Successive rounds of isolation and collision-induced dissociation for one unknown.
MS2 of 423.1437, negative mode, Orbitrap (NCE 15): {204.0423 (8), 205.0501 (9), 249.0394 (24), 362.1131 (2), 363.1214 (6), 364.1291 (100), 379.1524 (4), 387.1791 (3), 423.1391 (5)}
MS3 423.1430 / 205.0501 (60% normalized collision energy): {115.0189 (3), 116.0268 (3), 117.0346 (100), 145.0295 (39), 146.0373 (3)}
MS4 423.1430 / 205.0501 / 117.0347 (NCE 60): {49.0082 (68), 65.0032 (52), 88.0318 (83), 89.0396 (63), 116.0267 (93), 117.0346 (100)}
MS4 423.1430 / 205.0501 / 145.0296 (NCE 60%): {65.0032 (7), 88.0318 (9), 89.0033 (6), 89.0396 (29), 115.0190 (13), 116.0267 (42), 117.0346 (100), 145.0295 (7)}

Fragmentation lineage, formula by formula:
C24H23O7-, minus C13H14O3 gives C11H9O4-, minus C3H4O3 gives C8H5O-
C24H23O7-, minus C13H14O3 gives C11H9O4-, minus C2H4O2 gives C9H5O2-
Adduct	[M-H]-
Formula	C24H24O7
Class	Fatty acid esters
Np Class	Shikimates and Phenylpropanoids > Lignans > Neolignans
Smiles	COC(=O)C1(Cc2ccc(O)c(CC=C(C)C)c2)OC(=O)C(O)=C1c1ccc(O)cc1
Name	butyrolactone i
Reported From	Aspergillus terreus, Aspergillus flavipes
